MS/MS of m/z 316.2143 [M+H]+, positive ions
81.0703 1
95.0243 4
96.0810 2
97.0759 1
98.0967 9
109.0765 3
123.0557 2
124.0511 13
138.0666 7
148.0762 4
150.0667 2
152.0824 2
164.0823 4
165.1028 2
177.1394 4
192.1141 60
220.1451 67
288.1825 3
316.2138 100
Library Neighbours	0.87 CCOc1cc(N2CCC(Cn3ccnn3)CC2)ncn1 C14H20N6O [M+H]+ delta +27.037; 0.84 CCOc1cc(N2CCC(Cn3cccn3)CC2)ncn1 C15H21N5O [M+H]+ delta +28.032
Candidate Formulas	C14H26FN5O2 (-0.1 ppm), C17H25N5O (+3.5 ppm), C12H25F4N5 (+7.7 ppm), C16H29NO5 (+7.8 ppm); 10 CHNOPSFCl formulas within 10 ppm
Formula	C17H25N5O
Precursor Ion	C17H26N5O+
Fragments	220.1451 C12H18N3O+; 192.1141 C10H14N3O+; 124.0511 C5H6N3O+
Smiles	CCOc1cc(N2CCC(Cn3nc(C)cc3C)CC2)ncn1
Instrument	Bruker timsTOF Pro 2
Collision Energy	20/40/60 eV combined
